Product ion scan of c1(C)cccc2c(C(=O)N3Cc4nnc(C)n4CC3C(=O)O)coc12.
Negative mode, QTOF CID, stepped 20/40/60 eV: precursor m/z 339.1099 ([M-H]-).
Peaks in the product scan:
> 30 % at m/z 131.050; 200.072; 295.121.
5–30 % at m/z 173.061.
≤ 5 % at m/z 182.061; 339.110.
Collision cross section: 183.2
